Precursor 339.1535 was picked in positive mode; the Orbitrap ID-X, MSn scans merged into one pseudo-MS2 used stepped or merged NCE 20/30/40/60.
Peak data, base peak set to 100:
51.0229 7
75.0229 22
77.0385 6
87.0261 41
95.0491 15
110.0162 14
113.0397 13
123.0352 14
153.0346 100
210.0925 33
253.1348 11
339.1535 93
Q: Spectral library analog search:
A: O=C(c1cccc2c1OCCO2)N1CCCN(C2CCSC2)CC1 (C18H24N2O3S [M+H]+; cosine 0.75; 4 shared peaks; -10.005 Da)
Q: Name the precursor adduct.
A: [M+H]+
Q: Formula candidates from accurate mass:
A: C17H23FN2O2S (-0.6 ppm), C15H25F2O4P (+1.1 ppm), C17H20F6 (-2.1 ppm), C19H27ClOS (-2.6 ppm), C20H22N2OS (+2.8 ppm); 24 CHNOPSFCl formulas within 5 ppm
Q: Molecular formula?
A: C17H23FN2O2S
Q: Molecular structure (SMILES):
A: COc1ccc(C(=O)N2CCCN(C3CCSC3)CC2)cc1F
